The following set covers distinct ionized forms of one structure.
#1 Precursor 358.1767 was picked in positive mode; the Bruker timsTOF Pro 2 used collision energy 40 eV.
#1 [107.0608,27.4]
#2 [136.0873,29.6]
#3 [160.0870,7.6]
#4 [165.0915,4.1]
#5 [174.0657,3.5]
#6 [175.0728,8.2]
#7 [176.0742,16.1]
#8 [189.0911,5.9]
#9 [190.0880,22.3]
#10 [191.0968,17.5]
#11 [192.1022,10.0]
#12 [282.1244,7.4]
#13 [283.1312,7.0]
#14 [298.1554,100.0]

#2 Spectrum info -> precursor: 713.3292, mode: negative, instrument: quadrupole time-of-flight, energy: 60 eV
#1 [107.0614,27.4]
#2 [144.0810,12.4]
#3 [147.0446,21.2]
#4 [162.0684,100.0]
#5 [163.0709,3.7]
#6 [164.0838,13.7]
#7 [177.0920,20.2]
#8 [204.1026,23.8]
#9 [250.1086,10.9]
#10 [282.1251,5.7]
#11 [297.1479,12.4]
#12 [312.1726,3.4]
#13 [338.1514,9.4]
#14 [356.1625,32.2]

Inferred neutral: 357.1694 from 358.1767 as [M+H]+; 357.1682 from 713.3292 as [2M-H]-
Question: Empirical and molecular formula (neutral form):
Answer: C19H23N3O4
Question: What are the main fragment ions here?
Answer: from the [2M-H]- precursor, 356.1625 C19H22N3O4-; 204.1026 C12H14NO2-; 162.0684 C8H8N3O-; 147.0446 C9H7O2-; 107.0614 C6H7N2-
Question: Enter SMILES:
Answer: C1(CC(=O)O)c2cc(OC)c(OC)cc2CCN1Cc1nccnc1C
